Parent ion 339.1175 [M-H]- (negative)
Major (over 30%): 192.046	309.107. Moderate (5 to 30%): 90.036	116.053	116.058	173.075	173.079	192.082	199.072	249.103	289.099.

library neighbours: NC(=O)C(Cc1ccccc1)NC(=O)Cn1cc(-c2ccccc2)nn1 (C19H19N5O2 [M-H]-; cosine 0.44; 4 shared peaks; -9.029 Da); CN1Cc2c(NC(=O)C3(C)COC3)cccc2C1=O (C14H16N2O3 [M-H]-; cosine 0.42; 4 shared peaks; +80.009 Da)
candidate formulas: C11H16N8O5 (+1.2 ppm), C16H21FN2O3S (-2.7 ppm), C10H21ClN6O5 (-4.2 ppm), C12H17FN8OS (+5.2 ppm), C12H22F5O3P (+6.2 ppm); 69 CHNOPSFCl formulas within 10 ppm
formula: C16H21FN2O3S
fragments: 309.107 C15H18FN2O2S-; 173.075 C7H13N2OS-; 116.053 C5H10NS-
smiles: c1cc(F)ccc1CC(=O)NC(CO)C(=O)N1CCCSCC1
instrument: Bruker timsTOF Pro 2
collision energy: 20 eV
ccs: 184.6
